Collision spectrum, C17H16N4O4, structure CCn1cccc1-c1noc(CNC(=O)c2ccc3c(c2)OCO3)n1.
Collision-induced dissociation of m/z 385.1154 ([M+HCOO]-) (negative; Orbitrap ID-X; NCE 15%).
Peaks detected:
41.9980 = 21, 44.9976 = 218, 164.0341 = 21, 176.0343 = 53, 219.0401 = 214, 339.1087 = 999
